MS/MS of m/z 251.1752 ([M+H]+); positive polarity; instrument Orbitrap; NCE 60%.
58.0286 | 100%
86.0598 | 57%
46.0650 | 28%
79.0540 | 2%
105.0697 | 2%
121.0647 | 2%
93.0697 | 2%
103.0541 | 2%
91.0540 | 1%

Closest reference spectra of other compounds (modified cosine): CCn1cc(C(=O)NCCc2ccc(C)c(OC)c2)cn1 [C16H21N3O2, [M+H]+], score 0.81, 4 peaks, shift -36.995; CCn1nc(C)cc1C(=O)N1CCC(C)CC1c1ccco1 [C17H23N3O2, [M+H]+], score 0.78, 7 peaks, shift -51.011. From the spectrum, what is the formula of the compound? C14H22N2O2. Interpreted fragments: 86.0598 C4H8NO+, 58.0286 C2H4NO+, 46.0650 C2H8N+. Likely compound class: Phenoxy compounds. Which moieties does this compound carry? tertiary amine, carbamate, benzene ring. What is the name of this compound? rivastigmine. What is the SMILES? CCN(C)C(=O)Oc1cccc(C(C)N(C)C)c1.
